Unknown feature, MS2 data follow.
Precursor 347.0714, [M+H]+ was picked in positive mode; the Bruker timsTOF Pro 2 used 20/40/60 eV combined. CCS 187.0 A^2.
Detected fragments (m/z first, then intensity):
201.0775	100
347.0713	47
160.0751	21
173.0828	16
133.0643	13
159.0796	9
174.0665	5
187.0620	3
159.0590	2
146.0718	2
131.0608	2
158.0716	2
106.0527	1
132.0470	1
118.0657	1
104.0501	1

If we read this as [M+H]+, the neutral should be 347.0714 - 1.0073 = 346.0641 Da.
We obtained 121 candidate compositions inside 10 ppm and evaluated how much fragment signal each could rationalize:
C11H9F3N6O4 +1.1 ppm, 100%
C17H10N6OS +1.3 ppm, 100%
C16H12ClFN4O2 +2.4 ppm, 100%
Equal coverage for C16H12ClFN4O2 and C11H9F3N6O4 in the MS/MS; the formula we report is C16H12ClFN4O2 (+2.4 ppm, RDBE 12).
Proposed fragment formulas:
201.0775 C10H9N4O+, loss of C6H4ClFO
187.0620 C9H7N4O+, loss of C7H6ClFO
The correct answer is 2-(2-chloro-4-fluorophenoxy)-N-[4-(4H-1,2,4-triazol-3-yl)phenyl]acetamide, C16H12ClFN4O2, SMILES O=C(COc1ccc(F)cc1Cl)Nc1ccc(-c2nnc[nH]2)cc1.
